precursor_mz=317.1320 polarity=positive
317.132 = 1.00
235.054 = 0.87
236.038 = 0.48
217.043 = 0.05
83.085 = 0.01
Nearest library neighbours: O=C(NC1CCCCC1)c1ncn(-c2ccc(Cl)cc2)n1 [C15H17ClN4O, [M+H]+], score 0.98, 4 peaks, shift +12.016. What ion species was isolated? [M+H]+. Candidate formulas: C17H20N2O2S (+0.6 ppm), C17H17F5 (-1.0 ppm), C16H22ClFO3 (+1.8 ppm), C15H22FO4P (+2.4 ppm), C14H24ClF3S (+2.5 ppm); 25 CHNOPSFCl formulas within 5 ppm. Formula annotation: C17H20N2O2S. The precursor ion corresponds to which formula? C17H21N2O2S+. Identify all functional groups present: amide; methoxy; benzene ring; thiazole. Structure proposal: COc1ccccc1-c1nc(C(=O)NC2CCCCC2)cs1. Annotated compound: N-cyclohexyl-2-(2-methoxyphenyl)-1,3-thiazole-4-carboxamide. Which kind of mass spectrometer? Orbitrap ID-X. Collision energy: 20% (normalized).
